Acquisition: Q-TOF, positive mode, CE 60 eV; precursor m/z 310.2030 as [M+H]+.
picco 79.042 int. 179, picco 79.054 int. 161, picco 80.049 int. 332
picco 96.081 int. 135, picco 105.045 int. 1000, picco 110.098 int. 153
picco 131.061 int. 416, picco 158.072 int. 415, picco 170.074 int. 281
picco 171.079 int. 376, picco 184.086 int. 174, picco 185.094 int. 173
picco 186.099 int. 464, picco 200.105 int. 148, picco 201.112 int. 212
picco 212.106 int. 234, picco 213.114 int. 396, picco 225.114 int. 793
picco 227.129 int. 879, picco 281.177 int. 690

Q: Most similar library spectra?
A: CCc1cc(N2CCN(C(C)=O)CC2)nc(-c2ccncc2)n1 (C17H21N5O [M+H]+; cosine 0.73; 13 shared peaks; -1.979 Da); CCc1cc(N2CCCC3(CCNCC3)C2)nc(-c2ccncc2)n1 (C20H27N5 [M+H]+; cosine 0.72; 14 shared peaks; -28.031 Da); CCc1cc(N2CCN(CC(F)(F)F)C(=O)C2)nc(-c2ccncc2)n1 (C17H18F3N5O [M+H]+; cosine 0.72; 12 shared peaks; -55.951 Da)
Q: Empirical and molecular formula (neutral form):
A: C18H23N5
Q: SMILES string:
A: CCc1cc(N2CCCC3(CNC3)C2)nc(-c2ccncc2)n1
